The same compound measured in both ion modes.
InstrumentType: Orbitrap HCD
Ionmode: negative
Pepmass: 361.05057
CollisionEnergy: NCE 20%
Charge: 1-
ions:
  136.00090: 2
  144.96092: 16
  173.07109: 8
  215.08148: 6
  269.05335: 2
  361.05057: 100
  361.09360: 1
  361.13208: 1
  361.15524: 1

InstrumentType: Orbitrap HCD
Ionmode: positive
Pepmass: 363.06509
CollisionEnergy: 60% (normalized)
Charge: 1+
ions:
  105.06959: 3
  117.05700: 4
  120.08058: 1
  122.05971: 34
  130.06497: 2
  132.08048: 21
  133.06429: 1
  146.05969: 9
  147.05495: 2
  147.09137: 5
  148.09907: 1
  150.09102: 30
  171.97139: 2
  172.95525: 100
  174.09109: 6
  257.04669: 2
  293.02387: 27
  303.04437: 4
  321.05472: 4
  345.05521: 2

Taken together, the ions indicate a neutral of 362.0578 from 361.05057 as [M-H]-; 362.0578 from 363.06509 as [M+H]+.
Formula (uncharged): C18H16Cl2N2O2. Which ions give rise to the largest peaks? from the [M+H]+ precursor, 293.02387 C14H11Cl2N2O+; 174.09109 C11H12NO+; 172.95525 C7H3Cl2O+; 146.05969 C9H8NO+; 132.08048 C9H10N+. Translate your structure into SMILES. CC(=O)N1CCCc2ccc(NC(=O)c3ccc(Cl)cc3Cl)cc21.
